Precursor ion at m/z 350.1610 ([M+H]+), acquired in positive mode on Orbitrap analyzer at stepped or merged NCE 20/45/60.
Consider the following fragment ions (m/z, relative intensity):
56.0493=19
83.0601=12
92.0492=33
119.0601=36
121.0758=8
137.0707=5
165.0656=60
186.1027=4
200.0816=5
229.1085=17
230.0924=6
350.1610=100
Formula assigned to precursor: C19H20N5O2+. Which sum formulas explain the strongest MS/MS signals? 230.0924 C12H12N3O2+; 200.0816 C11H10N3O+; 186.1027 C11H12N3+; 121.0758 C7H9N2+; 119.0601 C7H7N2+; 83.0601 C4H7N2+. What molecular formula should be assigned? C19H19N5O2. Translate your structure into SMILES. Cc1c(NC(=O)c2cc3c(nn2)CCC3)c(=O)n(-c2ccccc2)n1C.
